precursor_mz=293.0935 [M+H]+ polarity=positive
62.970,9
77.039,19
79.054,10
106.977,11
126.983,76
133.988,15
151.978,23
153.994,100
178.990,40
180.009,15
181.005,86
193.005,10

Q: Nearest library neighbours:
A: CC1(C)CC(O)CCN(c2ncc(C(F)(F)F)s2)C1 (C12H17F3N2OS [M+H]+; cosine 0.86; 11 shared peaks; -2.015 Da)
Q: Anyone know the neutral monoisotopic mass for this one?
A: 292.0857
Q: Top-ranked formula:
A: C12H15F3N2OS
Q: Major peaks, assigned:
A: 181.005 C5H4F3N2S+; 178.990 C5H2F3N2S+; 153.994 C4H3F3NS+
Q: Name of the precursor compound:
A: 1-{1-[5-(trifluoromethyl)-1,3-thiazol-2-yl]piperidin-4-yl}cyclopropan-1-ol
Q: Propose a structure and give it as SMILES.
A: OC1(C2CCN(c3ncc(C(F)(F)F)s3)CC2)CC1
Q: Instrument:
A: Bruker timsTOF Pro 2
Q: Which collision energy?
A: 60 eV
Q: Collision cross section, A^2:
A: 161.1
